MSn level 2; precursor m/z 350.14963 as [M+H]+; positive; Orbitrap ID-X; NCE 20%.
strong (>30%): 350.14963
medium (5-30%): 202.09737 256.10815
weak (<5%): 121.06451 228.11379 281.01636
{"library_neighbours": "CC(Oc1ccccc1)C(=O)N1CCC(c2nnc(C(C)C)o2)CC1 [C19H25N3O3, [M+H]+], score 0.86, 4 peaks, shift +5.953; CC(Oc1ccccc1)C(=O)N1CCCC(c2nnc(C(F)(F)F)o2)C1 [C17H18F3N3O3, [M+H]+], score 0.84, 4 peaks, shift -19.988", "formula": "C20H19N3O3", "fragments": "256.10815 C14H14N3O2+; 228.11379 C13H14N3O+; 202.09737 C11H12N3O+", "smiles": "Cc1ccc(Oc2ccc(NC(=O)C(C)Oc3ccccc3)cc2)nn1"}
